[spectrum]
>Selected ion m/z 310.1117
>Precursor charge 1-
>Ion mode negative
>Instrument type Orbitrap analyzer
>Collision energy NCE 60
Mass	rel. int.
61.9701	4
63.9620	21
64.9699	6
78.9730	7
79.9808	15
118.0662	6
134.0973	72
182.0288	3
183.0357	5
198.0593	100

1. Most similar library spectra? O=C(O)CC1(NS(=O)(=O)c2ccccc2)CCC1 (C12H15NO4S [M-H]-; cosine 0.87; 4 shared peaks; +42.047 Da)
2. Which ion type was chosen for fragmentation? [M-H]-
3. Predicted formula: C15H21NO4S
4. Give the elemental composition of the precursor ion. C15H20NO4S-
5. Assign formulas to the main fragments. 198.0593 C9H12NO2S-; 79.9808 H2NO2S-; 78.9730 HNO2S-; 64.9699 HO2S-; 63.9620 O2S-
6. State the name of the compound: rac-(1R,3S)-3-[4-(propan-2-yl)benzenesulfonamido]cyclopentane-1-carboxylic acid
7. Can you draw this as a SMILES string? CC(C)c1ccc(S(=O)(=O)NC2CCC(C(=O)O)C2)cc1
